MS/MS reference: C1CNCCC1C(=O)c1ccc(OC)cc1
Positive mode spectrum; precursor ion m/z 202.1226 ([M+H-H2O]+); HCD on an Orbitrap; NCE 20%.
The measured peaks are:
80.049,32.0[C5H6N+] 121.064,10.8[C8H9O+] 135.080,9.4[C9H11O+] 159.080,9.0[C11H11O+] 173.095,8.6[C12H13O+] 185.096,11.5[C13H13O+] 202.122,100.0[C13H16NO+].
